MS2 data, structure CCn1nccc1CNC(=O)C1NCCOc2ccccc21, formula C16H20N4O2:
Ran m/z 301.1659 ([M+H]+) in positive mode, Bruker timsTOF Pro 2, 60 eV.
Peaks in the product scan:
tall | 81.045 [C4H5N2+]; 131.050 [C9H7O+]; 148.077 [C9H10NO+]
medium | 77.039 [C6H5+]; 91.055 [C7H7+]; 93.070 [C7H9+]; 103.055 [C8H7+]; 107.050 [C7H7O+]; 109.077 [C6H9N2+]; 118.066 [C8H8N+]; 120.046 [C7H6NO+]; 120.082 [C8H10N+]; 121.065 [C8H9O+]; 133.053 [C6H5N4+]; 146.061 [C9H8NO+]
short | 119.050 [C8H7O+]; 130.066 [C9H8N+]
CCS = 173.0
